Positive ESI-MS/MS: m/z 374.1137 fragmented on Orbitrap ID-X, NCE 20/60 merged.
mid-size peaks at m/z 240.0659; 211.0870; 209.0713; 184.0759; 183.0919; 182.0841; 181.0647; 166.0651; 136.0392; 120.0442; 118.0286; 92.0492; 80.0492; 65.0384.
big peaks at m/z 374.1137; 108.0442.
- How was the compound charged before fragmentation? [M+H]+
- What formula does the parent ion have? C21H16N3O4+
- Give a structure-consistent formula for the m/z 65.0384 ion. C5H5+
- Best-fit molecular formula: C21H15N3O4
- Ring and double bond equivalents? 16
- Compound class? Organoheterocyclic compounds > Azoles > Triazoles
- What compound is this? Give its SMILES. O=C(O)c1ccc(-n2nc(-c3ccccc3O)nc2-c2ccccc2O)cc1
- What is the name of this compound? Deferasirox
